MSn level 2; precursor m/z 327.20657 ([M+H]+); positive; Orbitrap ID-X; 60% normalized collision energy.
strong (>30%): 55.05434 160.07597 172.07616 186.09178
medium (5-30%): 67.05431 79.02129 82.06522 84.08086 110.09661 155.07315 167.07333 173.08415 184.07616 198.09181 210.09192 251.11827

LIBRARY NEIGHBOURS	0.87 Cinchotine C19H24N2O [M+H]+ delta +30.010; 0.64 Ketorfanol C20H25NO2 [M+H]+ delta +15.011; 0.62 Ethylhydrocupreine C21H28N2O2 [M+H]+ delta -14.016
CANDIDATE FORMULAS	C20H26N2O2 (-0.4 ppm), C15H26F4N2O (+3.6 ppm), C17H27FN2O3 (-3.9 ppm); 13 CHNOPSFCl formulas within 5 ppm
FORMULA	C20H26N2O2
FRAGMENTS	251.11827 C16H15N2O+, 198.09181 C13H12NO+, 186.09178 C12H12NO+, 184.07616 C12H10NO+, 172.07616 C11H10NO+, 160.07597 C10H10NO+, 110.09661 C7H12N+, 55.05434 C4H7+
NP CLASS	Alkaloids; Tryptophan alkaloids
GROUPS	alcohol; methoxy; tertiary amine; benzene ring; pyridine; piperidine
SMILES	C1CC2CC(C(O)c3ccnc4ccc(OC)cc34)N1CC2CC
MAIN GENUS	Cinchona
